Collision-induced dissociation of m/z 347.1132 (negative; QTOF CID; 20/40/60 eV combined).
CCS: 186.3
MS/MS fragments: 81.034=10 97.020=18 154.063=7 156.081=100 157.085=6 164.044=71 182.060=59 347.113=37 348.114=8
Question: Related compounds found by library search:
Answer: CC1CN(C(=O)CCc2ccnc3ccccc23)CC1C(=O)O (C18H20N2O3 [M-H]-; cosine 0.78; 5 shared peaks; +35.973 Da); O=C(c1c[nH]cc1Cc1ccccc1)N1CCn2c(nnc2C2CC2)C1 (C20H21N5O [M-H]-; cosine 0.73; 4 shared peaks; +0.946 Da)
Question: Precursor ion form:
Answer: [M-H]-
Question: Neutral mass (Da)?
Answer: 348.1198
Question: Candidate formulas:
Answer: C17H15F3N4O (+2.0 ppm), C15H20F3N2O2P (-2.8 ppm), C20H14F2N4 (+5.2 ppm), C18H24Cl2F2 (-5.3 ppm), C12H24ClF2N2O3P (+6.8 ppm); 88 CHNOPSFCl formulas within 10 ppm
Question: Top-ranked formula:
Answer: C17H15F3N4O
Question: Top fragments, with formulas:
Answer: 182.060 C12H8NO-; 164.044 C5H5F3N3-; 156.081 C11H10N-
Question: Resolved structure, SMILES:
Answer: FC(F)(F)Cn1cc(NC(=O)NCc2ccc3ccccc3c2)cn1
